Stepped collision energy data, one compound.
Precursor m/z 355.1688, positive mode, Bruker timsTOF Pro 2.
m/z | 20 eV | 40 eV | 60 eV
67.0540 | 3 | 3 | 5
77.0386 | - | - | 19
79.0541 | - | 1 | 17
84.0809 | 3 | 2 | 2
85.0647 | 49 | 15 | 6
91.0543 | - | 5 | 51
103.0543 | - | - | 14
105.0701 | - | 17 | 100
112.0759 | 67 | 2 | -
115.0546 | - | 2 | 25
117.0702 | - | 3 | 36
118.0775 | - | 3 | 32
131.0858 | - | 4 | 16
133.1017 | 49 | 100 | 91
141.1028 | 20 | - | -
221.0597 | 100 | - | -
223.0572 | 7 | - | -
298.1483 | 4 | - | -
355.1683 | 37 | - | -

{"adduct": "[M+H]+", "fragments": "141.1028 C7H13N2O+; 133.1017 C10H13+; 131.0858 C10H11+; 118.0775 C9H10+; 117.0702 C9H9+; 115.0546 C9H7+; 112.0759 C6H10NO+; 85.0647 C5H9O+", "formula": "C17H26N2O4S", "name": "N-[(oxolan-2-yl)methyl]-2-(2,3,5,6-tetramethylbenzenesulfonamido)acetamide", "smiles": "Cc1cc(C)c(C)c(S(=O)(=O)NCC(=O)NCC2CCCO2)c1C"}
